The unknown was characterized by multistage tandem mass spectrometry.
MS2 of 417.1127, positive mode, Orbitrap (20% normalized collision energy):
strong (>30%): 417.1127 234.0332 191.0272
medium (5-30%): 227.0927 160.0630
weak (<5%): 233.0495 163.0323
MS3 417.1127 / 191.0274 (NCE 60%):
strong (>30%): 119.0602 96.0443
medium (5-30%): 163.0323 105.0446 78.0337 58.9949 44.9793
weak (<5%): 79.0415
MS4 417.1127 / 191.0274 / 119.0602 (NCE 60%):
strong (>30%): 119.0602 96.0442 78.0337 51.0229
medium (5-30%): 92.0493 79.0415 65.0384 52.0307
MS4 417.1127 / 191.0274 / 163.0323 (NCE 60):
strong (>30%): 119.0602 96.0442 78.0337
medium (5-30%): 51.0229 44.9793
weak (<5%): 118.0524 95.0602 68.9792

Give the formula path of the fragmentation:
C21H17N6O2S+, minus C12H10N4O gives C9H7N2OS+, minus C2OS gives C7H7N2+
C21H17N6O2S+, minus C12H10N4O gives C9H7N2OS+, minus CO gives C8H7N2S+
Which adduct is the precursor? [M+H]+
Molecular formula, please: C21H16N6O2S
Translate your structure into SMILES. Cc1ccc(-c2cc3c(=O)[nH]nc(SCc4cc(=O)n5ccccc5n4)n3n2)cc1
